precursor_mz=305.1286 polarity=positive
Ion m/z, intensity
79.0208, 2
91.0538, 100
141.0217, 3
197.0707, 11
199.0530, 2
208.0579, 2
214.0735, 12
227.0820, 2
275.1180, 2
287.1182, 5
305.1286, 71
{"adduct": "[M+H]+", "neutral_mass": "304.1212", "candidate_formulas": "C19H16N2O2 (+0.5 ppm), C13H22Cl2N4 (-2.7 ppm), C10H22ClFN2O5 (+3.9 ppm), C9H22FN2O6P (+4.5 ppm); 22 CHNOPSFCl formulas within 5 ppm", "formula": "C19H16N2O2", "fragments": "214.0735 C12H10N2O2+, 197.0707 C12H9N2O+, 91.0538 C7H7+", "diagnostic_ions": "91.0538 = benzyl/tropylium", "class": "Benzopyrazoles / Indazoles", "smiles": "OCc1ccc(-c2nn(Cc3ccccc3)c3ccccc23)o1", "name": "yc-1", "instrument": "Orbitrap ID-X", "collision_energy": "NCE 20"}
